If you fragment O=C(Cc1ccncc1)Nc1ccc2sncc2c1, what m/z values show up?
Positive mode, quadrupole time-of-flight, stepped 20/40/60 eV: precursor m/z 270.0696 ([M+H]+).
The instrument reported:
65.039[3]
78.034[4] = C5H4N+
92.050[17] = C6H6N+
93.058[26] = C6H7N+
94.065[57] = C6H8N+
94.995[4]
120.045[80] = C7H6NO+
122.006[18]
149.017[25] = C7H5N2S+
151.032[6] = C7H7N2S+
177.011[3] = C8H5N2OS+
270.070[100] = C14H12N3OS+
Collision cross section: 171.9
